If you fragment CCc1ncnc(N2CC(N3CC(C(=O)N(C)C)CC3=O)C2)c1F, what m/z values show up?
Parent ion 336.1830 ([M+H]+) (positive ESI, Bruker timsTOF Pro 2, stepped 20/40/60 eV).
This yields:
336.1843 100 C16H23FN5O2+
180.0939 39 C9H11FN3+
154.0786 27 C7H9FN3+
140.0707 7 C7H10NO2+
165.0705 6
139.0550 6
112.0437 5 C5H5FN2+
192.0940 4 C10H11FN3+
318.1727 3 C16H21FN5O+
122.0609 3
209.1205 3 C10H14FN4+
166.0833 3
160.0878 3
125.0516 3 C6H6FN2+
195.1135 2 C10H15N2O2+
